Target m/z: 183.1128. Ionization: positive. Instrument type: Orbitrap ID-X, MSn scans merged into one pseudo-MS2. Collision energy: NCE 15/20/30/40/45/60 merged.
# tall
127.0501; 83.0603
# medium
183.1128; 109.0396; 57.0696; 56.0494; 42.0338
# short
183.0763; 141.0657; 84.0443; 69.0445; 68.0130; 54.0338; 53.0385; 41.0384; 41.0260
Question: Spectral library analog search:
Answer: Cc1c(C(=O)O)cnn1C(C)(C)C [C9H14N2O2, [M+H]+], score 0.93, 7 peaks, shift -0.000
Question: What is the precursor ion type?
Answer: [M+H]+
Question: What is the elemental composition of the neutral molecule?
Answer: C9H14N2O2
Question: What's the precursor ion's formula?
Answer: C9H15N2O2+
Question: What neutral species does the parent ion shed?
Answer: C4H8 (butene) to 127.0501
Question: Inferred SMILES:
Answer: Cc1nn(C(C)(C)C)cc1C(=O)O
